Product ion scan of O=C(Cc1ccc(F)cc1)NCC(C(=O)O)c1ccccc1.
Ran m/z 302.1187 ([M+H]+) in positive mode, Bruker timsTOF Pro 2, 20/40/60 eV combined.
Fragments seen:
77.039 -> 9,
103.055 -> 61,
109.045 -> 73,
120.081 -> 100,
131.050 -> 7,
148.076 -> 34,
256.113 -> 31,
284.108 -> 17
Ion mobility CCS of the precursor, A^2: 164.2
